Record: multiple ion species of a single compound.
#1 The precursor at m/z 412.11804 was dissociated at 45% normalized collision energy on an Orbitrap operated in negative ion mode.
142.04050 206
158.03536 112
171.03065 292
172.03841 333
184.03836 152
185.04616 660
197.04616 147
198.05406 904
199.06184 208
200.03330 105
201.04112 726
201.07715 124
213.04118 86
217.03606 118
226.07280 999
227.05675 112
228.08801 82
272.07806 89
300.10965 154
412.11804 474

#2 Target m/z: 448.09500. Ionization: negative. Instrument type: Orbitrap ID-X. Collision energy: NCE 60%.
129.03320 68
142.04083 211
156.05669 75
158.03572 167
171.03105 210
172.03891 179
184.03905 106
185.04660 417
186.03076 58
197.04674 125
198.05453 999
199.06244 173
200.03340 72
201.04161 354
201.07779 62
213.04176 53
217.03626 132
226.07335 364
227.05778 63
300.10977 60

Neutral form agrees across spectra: 413.1253 from 412.11804 as [M-H]-, 413.1256 from 448.09500 as [M+Cl]-.
FORMULA	C20H20ClN5O3
FRAGMENTS	from the [M+Cl]- precursor, 226.07335 C11H8N5O-; 201.04161 C9H5N4O2-; 185.04660 C9H5N4O-; 171.03105 C8H3N4O-; 142.04083 C8H4N3-
SMILES	CC(c1ccccc1Cl)N1CCN(c2cc3nc[nH]c(=O)c3cc2[N+](=O)[O-])CC1
